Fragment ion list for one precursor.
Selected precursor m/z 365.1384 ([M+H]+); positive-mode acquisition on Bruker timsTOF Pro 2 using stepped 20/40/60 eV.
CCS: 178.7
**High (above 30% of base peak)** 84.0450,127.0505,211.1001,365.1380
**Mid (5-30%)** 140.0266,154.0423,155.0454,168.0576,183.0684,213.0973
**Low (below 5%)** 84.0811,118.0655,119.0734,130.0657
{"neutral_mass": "364.1302", "precursor_ion": "C17H22ClN4O3+", "fragments": "211.1001 C11H16ClN2+, 155.0454 C6H7N2O3+, 154.0423 C8H9ClN+, 127.0505 C5H7N2O2+, 84.0450 C4H6NO+", "formula": "C17H21ClN4O3", "rdbe": "9", "groups": "amide, imide, aniline nitrogen, urea, benzene ring, aryl chloride", "smiles": "c1cccc(Cl)c1N1CCCN(C(=O)CN2CCC(=O)NC2=O)CC1", "name": "1-{2-[4-(2-chlorophenyl)-1,4-diazepan-1-yl]-2-oxoethyl}-1,3-diazinane-2,4-dione"}
